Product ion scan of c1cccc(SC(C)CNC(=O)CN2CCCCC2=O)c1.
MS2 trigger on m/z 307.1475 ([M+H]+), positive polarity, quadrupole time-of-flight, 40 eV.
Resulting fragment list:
{"moz": [112.0761,84.0807,140.0719,123.0258], "ab": [1.00,0.74,0.21,0.06]}
